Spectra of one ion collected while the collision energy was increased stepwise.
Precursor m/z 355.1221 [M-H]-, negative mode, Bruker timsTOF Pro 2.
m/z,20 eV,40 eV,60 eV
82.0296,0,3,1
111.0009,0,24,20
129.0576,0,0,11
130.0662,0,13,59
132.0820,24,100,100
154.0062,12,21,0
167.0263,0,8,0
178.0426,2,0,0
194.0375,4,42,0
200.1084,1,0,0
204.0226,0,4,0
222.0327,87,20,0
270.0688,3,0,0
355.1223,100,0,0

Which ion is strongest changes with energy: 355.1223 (C20H20ClN2O2-) at the low end, 132.0820 (C9H10N-) at the high end.
Fragments	222.0327 C11H9ClNO2-, 194.0375 C10H9ClNO-, 154.0062 C7H5ClNO-, 132.0820 C9H10N-, 130.0662 C9H8N-, 129.0576 C9H7N-, 111.0009 C6H4Cl-
Formula	C20H21ClN2O2
Smiles	O=C(CCCNC(=O)c1ccc(Cl)cc1)Nc1ccc2c(c1)CCC2
